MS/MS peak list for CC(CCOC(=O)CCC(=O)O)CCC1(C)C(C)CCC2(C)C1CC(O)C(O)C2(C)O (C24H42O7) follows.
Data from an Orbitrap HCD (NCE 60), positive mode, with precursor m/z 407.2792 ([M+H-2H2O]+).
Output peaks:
55.054 (72)
81.070 (68)
93.070 (78)
95.085 (83)
107.085 (82)
119.085 (100)
121.101 (84)
133.101 (75)
